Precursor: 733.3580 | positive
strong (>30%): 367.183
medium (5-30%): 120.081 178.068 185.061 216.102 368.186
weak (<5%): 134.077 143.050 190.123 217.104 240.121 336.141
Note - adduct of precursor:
[2M+H]+
MolecularFormula:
C19H24F2N2O3
Determine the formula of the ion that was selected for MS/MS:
C38H49F4N4O6+
Connectivity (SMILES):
CN1C(=O)CCC(C(=O)N2CCC(O)(C(F)F)CC2)C1c1ccccc1
Instrument:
Bruker timsTOF Pro 2
Collision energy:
stepped 20/40/60 eV
Collision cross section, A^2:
272.4
